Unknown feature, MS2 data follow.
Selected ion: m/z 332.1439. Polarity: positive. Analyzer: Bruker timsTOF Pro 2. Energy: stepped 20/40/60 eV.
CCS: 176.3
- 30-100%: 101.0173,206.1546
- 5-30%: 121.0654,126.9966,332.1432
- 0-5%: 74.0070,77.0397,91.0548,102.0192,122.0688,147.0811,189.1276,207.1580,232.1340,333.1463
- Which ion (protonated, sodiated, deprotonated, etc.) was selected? [M+H]+
- Identify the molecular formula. C17H21N3O2S
- Which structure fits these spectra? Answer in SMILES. COc1ccc(C2CCCCCN2C(=O)Nc2nccs2)cc1
- Name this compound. 2-(4-methoxyphenyl)-N-(1,3-thiazol-2-yl)azepane-1-carboxamide
